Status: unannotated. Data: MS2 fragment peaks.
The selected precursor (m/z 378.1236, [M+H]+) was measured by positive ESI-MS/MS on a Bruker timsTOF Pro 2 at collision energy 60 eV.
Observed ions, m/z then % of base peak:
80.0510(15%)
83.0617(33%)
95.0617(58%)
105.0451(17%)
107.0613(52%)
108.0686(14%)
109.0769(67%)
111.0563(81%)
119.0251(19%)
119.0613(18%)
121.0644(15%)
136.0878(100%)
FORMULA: C16H19N5O4S
SMILES: CCc1noc2ncc(S(=O)(=O)N3CCOC(c4cnn(C)c4)C3)cc12
